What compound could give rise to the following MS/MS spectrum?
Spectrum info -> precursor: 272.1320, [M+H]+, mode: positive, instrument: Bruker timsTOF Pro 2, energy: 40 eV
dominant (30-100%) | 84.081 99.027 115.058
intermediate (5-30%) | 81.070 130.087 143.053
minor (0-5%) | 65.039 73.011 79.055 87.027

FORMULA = C13H21NO3S
SMILES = C1CSCCC1CC(=O)N1CCCCC1C(=O)O
